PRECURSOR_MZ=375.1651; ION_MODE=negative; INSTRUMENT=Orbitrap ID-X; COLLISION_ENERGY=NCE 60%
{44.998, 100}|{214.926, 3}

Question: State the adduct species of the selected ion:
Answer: [M+HCOO]-
Question: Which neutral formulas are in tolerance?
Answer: C15H21F3N4O (+0.5 ppm), C18H20F2N4 (+3.9 ppm), C13H26F3N2O2P (-4.5 ppm); 23 CHNOPSFCl formulas within 5 ppm
Question: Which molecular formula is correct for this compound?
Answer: C15H21F3N4O
Question: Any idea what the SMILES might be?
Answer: CN(Cc1nnc2n1CC(C(F)(F)F)CC2)C(=O)C1CC1(C)C
